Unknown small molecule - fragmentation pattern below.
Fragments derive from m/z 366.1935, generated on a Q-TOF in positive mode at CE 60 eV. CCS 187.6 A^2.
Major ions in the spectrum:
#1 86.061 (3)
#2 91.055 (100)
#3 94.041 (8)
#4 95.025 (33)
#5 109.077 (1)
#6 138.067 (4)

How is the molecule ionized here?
[M+H]+
Give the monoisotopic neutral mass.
365.1852
Formula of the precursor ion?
C20H24N5O2+
Write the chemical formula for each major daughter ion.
95.025 C4H3N2O+, 94.041 C4H4N3+, 91.055 C7H7+
Write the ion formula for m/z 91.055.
C7H7+
Which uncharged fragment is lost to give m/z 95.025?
C16H21N3O
Any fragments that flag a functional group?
91.055 = benzyl/tropylium
Best-fit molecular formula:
C20H23N5O2
Degree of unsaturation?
12
Functional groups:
amide, benzene ring, morpholine, pyrazole
Proposed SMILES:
Cc1nn(Cc2ccccc2)c(C)c1C1COCCN1C(=O)c1cc[nH]n1
